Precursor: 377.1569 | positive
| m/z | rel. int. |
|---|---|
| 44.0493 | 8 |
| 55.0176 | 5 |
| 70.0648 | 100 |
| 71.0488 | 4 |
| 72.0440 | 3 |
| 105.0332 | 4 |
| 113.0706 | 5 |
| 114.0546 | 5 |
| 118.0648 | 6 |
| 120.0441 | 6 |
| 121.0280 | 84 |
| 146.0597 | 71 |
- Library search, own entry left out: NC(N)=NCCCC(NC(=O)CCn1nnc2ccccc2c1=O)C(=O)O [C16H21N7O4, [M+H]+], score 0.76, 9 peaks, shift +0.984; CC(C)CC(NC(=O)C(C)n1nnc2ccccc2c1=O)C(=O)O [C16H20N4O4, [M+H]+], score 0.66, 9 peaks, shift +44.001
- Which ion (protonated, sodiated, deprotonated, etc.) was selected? [M+H]+
- Computed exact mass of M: 376.1495
- What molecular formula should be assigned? C16H20N6O5
- Give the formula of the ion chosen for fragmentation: C16H21N6O5+
- Loss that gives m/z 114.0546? C11H13N5O3
- Structure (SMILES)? CC(C(=O)NC(CCCNC(N)=O)C(=O)O)n1nnc2ccccc2c1=O
- Instrument: Orbitrap ID-X
- Energy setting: NCE 60%
